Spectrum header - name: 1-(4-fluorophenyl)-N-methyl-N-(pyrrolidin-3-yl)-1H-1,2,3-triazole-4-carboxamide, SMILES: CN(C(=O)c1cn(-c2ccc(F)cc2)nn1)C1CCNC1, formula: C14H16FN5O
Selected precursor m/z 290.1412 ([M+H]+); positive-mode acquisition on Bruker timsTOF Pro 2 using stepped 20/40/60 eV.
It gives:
95.0297 : 22.0 "C6H4F+"
99.0556 : 18.5 "C4H7N2O+"
107.0294 : 18.3
109.0452 : 14.8 "C7H6F+"
122.0406 : 14.7
123.0563 : 16.0
134.0408 : 34.4
135.0479 : 17.3
162.0361 : 74.5
164.0518 : 100.0
234.1047 : 20.0
290.1419 : 56.3 "C14H17FN5O+"
Collision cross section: 173.1
